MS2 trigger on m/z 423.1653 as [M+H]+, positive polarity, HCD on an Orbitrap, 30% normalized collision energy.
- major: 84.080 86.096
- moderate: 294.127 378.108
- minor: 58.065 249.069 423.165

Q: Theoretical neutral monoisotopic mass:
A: 422.1588
Q: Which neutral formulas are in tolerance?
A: C17H22F4N4O4 (+0.7 ppm), C20H24F2N4O2S (-1.8 ppm), C15H28F2O11 (-4.6 ppm); 98 CHNOPSFCl formulas within 5 ppm
Q: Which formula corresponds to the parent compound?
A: C20H24F2N4O2S
Q: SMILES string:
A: C(=O)(CSc1nc(=O)n(CCCN(C)C)c2c1CCC2)Nc1ccc(F)cc1F
